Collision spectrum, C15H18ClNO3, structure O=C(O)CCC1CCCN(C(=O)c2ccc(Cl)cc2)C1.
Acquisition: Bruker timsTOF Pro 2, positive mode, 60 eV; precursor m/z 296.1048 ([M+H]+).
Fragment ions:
m/z 138.997|42; 111.000|100; 75.023|10; 74.016|4
CCS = 164.6
